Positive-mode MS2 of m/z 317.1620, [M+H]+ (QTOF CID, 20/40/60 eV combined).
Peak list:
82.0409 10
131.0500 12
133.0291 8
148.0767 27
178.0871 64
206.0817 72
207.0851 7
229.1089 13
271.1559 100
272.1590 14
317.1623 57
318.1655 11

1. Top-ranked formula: C16H20N4O3
2. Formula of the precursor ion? C16H21N4O3+
3. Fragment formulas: 271.1559 C15H19N4O+; 206.0817 C11H12NO3+; 178.0871 C10H12NO2+
4. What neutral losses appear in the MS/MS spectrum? CH2O2 (formic acid (or H2O + CO)) to 271.1559
5. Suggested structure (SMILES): CC(C)n1ncnc1CN1CCOc2ccccc2C1C(=O)O
